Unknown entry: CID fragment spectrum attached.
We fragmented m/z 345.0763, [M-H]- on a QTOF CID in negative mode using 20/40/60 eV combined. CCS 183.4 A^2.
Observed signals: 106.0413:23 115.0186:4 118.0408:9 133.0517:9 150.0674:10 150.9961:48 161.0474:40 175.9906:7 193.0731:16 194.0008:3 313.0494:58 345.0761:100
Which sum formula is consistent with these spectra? C16H15ClN4O3. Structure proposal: C1C(OC)CN(C(=O)c2cc3cc(Cl)ccc3o2)C1c1ncn[nH]1.
